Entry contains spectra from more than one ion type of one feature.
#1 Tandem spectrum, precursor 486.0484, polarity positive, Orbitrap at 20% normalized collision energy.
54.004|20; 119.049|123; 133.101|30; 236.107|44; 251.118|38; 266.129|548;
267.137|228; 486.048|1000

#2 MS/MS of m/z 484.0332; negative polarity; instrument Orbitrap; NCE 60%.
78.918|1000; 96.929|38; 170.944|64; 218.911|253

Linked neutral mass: 485.0411 from 486.0484 as [M+H]+, 485.0405 from 484.0332 as [M-H]-
{"formula": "C22H20BrN3O3S", "fragments": "from the [M+H]+ precursor, 266.129 C16H16N3O+; 251.118 C16H15N2O+; 236.107 C16H14NO+; 119.049 C8H7O+", "smiles": "CC(=NNS(=O)(=O)c1ccc(Br)cc1)c1ccc(NC(=O)c2ccccc2C)cc1"}
